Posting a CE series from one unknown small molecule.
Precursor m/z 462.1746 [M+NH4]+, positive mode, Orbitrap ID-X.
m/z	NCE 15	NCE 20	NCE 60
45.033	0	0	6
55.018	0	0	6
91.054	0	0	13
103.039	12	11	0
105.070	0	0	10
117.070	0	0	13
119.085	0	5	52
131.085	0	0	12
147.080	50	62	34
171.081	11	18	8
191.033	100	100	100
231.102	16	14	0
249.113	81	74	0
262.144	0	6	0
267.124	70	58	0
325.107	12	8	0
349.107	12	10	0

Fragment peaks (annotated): 267.124 C14H19O5+; 249.113 C14H17O4+; 191.033 C11H8FS+; 171.081 C12H11O+; 147.080 C10H11O+; 131.085 C10H11+; 119.085 C9H11+; 117.070 C9H9+. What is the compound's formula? C24H25FO5S. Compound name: Canagliflozin. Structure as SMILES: Cc1ccc(C2OC(CO)C(O)C(O)C2O)cc1Cc1ccc(-c2ccc(F)cc2)s1.
